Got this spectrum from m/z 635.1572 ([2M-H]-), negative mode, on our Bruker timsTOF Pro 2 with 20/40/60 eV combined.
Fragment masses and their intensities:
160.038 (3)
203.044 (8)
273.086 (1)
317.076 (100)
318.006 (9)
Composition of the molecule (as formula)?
C13H13F3N2O4
Can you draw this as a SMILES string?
Cc1nc(C(F)(F)F)ccc1C(=O)NC1CCOC1C(=O)O
